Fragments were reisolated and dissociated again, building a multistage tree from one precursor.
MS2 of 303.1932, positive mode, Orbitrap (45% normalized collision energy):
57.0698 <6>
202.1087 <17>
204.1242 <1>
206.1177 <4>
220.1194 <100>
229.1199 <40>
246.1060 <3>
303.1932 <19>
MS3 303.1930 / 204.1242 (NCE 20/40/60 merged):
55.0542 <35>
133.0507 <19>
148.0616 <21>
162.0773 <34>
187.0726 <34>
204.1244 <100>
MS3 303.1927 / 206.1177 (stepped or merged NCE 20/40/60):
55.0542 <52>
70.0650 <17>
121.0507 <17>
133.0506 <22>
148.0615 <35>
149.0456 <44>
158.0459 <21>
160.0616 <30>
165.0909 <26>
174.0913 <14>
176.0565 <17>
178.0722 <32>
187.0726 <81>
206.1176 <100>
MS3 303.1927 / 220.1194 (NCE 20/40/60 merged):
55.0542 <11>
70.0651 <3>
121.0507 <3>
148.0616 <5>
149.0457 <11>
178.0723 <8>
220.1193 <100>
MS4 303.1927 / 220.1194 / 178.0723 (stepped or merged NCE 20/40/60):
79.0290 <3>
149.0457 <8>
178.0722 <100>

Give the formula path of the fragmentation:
C15H23N6O+, minus C5H9NO gives C10H14N5+
C15H23N6O+, minus C5H9N gives C10H14N5O+, minus C3H6 gives C7H8N5O+
Adduct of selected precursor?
[M+H]+
Top-ranked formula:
C15H22N6O
Suggested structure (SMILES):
O=C(NCC(C)C)c1nc(N2CCCC2)c2cnn(C)c2n1
